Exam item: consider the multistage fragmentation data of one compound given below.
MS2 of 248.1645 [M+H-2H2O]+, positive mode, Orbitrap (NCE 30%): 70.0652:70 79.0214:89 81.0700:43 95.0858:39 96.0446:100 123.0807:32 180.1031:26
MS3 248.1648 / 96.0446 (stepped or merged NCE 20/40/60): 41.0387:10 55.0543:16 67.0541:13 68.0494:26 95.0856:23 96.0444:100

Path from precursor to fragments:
C15H22NO2+, minus C10H16O gives C5H6NO+
FORMULA	C15H25NO4
SMILES	CC(C(=O)CCCCC(O)C(C)O)C(=O)N1C=CCC1
